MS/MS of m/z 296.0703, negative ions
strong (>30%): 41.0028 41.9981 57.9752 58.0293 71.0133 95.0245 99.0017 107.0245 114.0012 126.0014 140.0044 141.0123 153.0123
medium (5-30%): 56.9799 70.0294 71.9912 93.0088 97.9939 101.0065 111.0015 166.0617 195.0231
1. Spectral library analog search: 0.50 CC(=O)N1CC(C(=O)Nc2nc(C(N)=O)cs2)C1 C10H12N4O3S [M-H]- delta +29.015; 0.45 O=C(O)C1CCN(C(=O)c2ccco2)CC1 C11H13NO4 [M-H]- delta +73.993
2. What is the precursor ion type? [M-H]-
3. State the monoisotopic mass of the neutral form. 297.0783
4. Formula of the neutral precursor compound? C12H15N3O4S
5. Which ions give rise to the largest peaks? 141.0123 C5H5N2OS-, 140.0044 C5H4N2OS-, 99.0017 C3H3N2S-, 95.0245 C4H3N2O-, 41.0028 C2HO-
6. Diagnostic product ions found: 41.9981 = cyanate
7. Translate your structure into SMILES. CC(=O)N1CC(C(=O)Nc2ncc(C3(O)COC3)s2)C1
8. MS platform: Orbitrap ID-X
9. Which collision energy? 60% (normalized)
